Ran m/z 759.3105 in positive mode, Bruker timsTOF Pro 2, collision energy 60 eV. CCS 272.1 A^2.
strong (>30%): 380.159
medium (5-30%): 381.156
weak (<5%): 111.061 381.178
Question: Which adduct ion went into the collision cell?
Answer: [2M+H]+
Question: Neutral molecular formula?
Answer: C19H20F3N3O2
Question: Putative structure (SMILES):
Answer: Cc1cc(=O)[nH]c(-c2ccc(NC(=O)C3CCCC(C(F)(F)F)C3)cc2)n1
Question: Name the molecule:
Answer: N-[4-(4-methyl-6-oxo-1,6-dihydropyrimidin-2-yl)phenyl]-3-(trifluoromethyl)cyclohexane-1-carboxamide
